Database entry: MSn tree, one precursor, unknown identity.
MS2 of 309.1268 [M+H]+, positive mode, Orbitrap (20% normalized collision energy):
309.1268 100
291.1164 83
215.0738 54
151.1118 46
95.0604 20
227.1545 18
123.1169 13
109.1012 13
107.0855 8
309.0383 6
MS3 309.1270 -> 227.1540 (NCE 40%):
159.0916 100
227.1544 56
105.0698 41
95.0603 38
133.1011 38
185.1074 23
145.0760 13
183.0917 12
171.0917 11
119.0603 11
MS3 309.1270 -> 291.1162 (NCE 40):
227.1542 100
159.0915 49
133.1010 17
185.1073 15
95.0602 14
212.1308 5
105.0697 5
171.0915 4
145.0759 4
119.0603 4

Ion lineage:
C15H21N2O3S+ -(H2O)-> C15H19N2O2S+
1. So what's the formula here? C15H20N2O3S
2. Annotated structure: CC1(C)C2CCC1(CS(=O)(=O)Nc1ccccn1)C(=O)C2
